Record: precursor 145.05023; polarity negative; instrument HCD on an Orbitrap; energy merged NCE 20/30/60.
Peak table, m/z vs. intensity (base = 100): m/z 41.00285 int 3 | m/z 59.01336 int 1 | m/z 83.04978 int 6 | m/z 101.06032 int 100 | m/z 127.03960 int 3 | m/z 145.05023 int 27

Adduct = [M-H]-
Formula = C6H10O4
Smiles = CC(CC(=O)O)CC(=O)O
Name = 3-METHYLGLUTARIC ACID
